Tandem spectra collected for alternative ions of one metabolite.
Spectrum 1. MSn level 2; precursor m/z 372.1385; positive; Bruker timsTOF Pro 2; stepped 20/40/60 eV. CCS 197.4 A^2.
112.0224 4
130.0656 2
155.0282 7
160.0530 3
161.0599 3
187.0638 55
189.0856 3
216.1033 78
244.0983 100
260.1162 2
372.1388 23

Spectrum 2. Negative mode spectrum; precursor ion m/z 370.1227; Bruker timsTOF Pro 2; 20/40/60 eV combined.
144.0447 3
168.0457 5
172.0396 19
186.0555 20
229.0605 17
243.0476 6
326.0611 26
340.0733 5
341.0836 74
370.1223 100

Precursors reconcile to 371.1312 from 372.1385 as [M+H]+, 371.1300 from 370.1227 as [M-H]-.
From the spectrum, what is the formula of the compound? C19H21N3O3S
Fragmentation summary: from the [M+H]+ precursor, 244.0983 C14H14NO3+; 216.1033 C13H14NO2+; 187.0638 C11H9NO2+; 155.0282 C6H7N2OS+; 112.0224 C5H6NS+
What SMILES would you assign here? CCOc1cc2c(c3[nH]c(C(=O)NCc4nc(C)cs4)cc13)OC(C)C2
